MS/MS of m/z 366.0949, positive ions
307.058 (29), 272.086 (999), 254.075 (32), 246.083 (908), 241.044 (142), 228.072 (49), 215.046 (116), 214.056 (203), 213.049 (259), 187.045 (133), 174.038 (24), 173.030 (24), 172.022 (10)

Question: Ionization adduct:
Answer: [M+H]+
Question: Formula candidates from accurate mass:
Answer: C10H18F3N3O6S (+2.1 ppm), C16H19N3O3S2 (+2.3 ppm), C10H21FNO10P (-3.0 ppm); 121 CHNOPSFCl formulas within 10 ppm
Question: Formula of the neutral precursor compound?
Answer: C16H19N3O3S2
Question: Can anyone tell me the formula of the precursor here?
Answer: C16H20N3O3S2+
Question: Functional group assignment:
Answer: amide, aniline nitrogen, sulfonamide, benzene ring, thiazole
Question: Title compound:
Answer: 2-{4-[1-(ethanesulfonyl)-2,3-dihydro-1H-indol-5-yl]-1,3-thiazol-2-yl}-N-methylacetamide
Question: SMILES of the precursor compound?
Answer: CCS(=O)(=O)N1CCc2cc(-c3csc(CC(=O)NC)n3)ccc21
Question: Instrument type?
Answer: Bruker timsTOF Pro 2
Question: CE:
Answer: 40 eV
Question: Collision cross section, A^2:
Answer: 190.8
